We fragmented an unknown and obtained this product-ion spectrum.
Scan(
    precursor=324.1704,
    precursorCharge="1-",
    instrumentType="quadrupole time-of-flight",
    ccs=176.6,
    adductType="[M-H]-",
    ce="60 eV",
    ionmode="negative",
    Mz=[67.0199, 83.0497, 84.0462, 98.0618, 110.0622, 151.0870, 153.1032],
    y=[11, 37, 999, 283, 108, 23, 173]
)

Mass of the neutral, [M-H]- basis: 324.1704 + 1.0073 = 325.1777 Da
Mass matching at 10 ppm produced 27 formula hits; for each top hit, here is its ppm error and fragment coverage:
C14H23F4N3O -0.2 ppm, 100%
C12H20FN9O +0.6 ppm, 100%
C19H23N3O2 -4.2 ppm, 100%
C14H23N5O4 +8.2 ppm, 100%
No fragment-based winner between C19H23N3O2 and C14H23N5O4; C19H23N3O2 is assigned (-4.2 ppm, RDBE 10).
Explaining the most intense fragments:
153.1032 C8H13N2O-, loss of C11H9NO
110.0622 C6H8NO-, loss of C13H14N2O
98.0618 C5H8NO-, loss of C14H14N2O
84.0462 C4H6NO-, loss of C15H16N2O
83.0497 C5H7O-, loss of C14H15N3O
Fragment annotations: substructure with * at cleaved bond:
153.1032 *N1CCN(C(=O)C2CC2)CC1
84.0462 *N(*)C(=O)C1CC1
Identified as O=C(CCc1c[nH]c2ccccc12)N1CCN(C(=O)C2CC2)CC1 (molecular formula C19H23N3O2).
